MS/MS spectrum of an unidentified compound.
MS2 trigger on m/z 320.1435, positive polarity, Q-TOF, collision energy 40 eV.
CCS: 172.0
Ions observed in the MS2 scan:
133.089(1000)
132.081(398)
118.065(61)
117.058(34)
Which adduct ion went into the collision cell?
[M+H]+
Report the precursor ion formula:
C16H22N3O2S+
Base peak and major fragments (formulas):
133.089 C9H11N+, 132.081 C9H10N+, 118.065 C8H8N+
Fragment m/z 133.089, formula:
C9H11N+
Identify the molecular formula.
C16H21N3O2S
Structure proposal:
Cc1cccc2c1N(S(=O)(=O)c1cn(CC(C)C)cn1)CC2
